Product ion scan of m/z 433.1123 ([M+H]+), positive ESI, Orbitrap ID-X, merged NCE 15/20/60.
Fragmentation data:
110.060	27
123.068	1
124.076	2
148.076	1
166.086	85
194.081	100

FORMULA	C21H25BrN2O3
SMILES	Cc1ccn(CC(C)(O)C(=O)N2CCC(c3ccc(Br)cc3)CC2)c(=O)c1
NAME	1-{3-[4-(4-bromophenyl)piperidin-1-yl]-2-hydroxy-2-methyl-3-oxopropyl}-4-methyl-1,2-dihydropyridin-2-one
